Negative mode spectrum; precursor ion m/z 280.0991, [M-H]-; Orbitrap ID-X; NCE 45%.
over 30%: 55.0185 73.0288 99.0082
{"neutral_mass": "281.1063", "formula": "C14H16FNO4", "fragments": "99.0082 C4H3O3-, 55.0185 C3H3O-", "smiles": "O=C(O)CCC(=O)N1CCOC(c2ccc(F)cc2)C1"}
